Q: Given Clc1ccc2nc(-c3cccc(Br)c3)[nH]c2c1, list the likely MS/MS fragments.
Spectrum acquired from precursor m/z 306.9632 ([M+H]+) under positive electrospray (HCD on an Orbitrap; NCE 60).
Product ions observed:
intense (above 30% of base peak):
228.0451 [C13H9ClN2+]
moderate (5-30%):
98.9996 126.0105 193.0761 [C13H9N2+] 227.0373 [C13H8ClN2+] 271.9947 [C13H9BrN2+] 306.9634 [C13H9BrClN2+]
faint (below 5%):
90.0338 192.0683 [C13H8N2+]
